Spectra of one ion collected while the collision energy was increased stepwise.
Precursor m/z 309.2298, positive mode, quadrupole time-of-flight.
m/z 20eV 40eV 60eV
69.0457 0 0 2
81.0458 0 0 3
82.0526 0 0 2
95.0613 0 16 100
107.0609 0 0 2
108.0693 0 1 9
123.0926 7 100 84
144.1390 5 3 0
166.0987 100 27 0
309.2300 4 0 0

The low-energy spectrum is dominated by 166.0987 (C8H12N3O+), the high-energy spectrum by 95.0613 (C5H7N2+).
Adduct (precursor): [M+H]+
Can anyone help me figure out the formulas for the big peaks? 166.0987 C8H12N3O+, 123.0926 C7H11N2+, 95.0613 C5H7N2+
Molecular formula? C16H28N4O2
Assigned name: N-[1-(1-ethyl-1H-imidazol-2-yl)ethyl]-2-(propan-2-yl)-1,4-oxazepane-4-carboxamide
Which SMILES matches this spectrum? CCn1ccnc1C(C)NC(=O)N1CCCOC(C(C)C)C1
